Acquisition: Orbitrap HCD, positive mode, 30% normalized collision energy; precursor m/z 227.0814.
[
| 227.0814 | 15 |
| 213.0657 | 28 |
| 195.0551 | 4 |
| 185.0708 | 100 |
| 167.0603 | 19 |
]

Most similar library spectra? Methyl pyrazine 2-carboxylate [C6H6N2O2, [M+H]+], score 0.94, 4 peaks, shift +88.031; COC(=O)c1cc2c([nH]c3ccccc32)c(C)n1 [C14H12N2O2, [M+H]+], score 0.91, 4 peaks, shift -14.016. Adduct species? [M+H]+. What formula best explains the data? C13H10N2O2. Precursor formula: C13H11N2O2+. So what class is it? Alkaloids and derivatives > Harmala alkaloids. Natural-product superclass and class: Alkaloids > Tryptophan alkaloids. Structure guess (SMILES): COC(=O)c1nccc2c1[nH]c1ccccc12. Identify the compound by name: Methyl 9H-pyrido(3,4-b)indole-1-carboxylate. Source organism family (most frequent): Simaroubaceae.
